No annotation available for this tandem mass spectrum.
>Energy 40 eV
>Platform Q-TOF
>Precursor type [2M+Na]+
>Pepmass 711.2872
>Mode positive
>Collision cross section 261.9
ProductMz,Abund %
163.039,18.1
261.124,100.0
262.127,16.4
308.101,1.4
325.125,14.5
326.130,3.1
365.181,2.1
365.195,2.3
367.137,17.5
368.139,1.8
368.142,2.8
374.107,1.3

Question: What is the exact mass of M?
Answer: 344.1485
Question: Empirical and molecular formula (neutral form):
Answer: C17H20N4O4
Question: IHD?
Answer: 10
Question: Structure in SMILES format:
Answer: Cc1nc(CN2CCN(C(=O)c3ccc4c(c3)OCCO4)CC2)no1
